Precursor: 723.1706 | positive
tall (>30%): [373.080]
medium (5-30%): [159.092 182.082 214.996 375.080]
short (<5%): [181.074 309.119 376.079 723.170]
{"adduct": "[2M+Na]+", "formula": "C17H16F2N2O2S", "rdbe": "10", "smiles": "CCN(c1ccc2[nH]ccc2c1)S(=O)(=O)Cc1c(F)cccc1F", "instrument": "Bruker timsTOF Pro 2", "collision_energy": "stepped 20/40/60 eV", "ccs": "239.2"}
